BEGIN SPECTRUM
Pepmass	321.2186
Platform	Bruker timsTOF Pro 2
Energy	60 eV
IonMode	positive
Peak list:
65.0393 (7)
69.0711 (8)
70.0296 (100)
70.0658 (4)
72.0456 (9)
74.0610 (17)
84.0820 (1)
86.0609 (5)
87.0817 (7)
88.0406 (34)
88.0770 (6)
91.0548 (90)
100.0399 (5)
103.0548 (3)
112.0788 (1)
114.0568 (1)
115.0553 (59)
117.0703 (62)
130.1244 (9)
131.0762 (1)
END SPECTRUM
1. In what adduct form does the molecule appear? [M+H]+
2. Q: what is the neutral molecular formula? C18H28N2O3
3. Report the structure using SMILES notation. COCC(Cc1ccccc1)NC(=O)N1CCOC(C(C)C)C1
